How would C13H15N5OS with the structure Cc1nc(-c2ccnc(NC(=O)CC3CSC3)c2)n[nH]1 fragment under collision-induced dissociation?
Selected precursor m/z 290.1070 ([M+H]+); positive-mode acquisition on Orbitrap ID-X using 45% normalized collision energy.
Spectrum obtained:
290.1075=8
214.1089=4
202.0724=10
188.0931=7
177.0771=13
176.0931=100
159.0665=9
148.0868=7
121.0759=9
115.0211=10
73.0104=40
55.0541=4
